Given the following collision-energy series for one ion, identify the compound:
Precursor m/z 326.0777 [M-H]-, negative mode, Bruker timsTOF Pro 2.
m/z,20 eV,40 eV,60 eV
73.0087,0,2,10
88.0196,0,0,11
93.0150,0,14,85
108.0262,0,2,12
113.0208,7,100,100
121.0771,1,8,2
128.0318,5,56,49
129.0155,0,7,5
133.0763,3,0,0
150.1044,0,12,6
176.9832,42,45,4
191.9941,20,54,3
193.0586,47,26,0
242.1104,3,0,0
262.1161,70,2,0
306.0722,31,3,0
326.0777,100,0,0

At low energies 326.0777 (C14H14F2N3O2S-) dominates the spectrum; 113.0208 (C6H3F2-) does so at high energies.
{"fragments": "306.0722 C14H13FN3O2S-; 191.9941 C6H4F2NO2S-; 176.9832 C6H3F2O2S-; 113.0208 C6H3F2-; 93.0150 C6H2F-; 88.0196 C6H2N-", "formula": "C14H15F2N3O2S", "smiles": "O=S(=O)(c1cc(F)cc(F)c1)N1CCCC(c2ncc[nH]2)C1", "name": "1-(3,5-difluorobenzenesulfonyl)-3-(1H-imidazol-2-yl)piperidine"}
